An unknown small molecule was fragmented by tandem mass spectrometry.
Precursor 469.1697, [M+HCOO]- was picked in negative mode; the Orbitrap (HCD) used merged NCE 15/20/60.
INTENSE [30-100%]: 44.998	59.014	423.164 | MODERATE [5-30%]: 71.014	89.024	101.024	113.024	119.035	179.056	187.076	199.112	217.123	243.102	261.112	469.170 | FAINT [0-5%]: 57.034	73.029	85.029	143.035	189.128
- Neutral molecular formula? C21H28O9
- What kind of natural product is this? Terpenoids; Sesquiterpenoids; Guaiane sesquiterpenoids
- Structure, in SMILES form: CC1=C2C(=O)C=C(COC3OC(CO)C(O)C(O)C3O)C2C2OC(=O)C(C)C2CC1
- Name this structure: Crepidiaside B
- Taxonomic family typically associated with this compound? Asteraceae
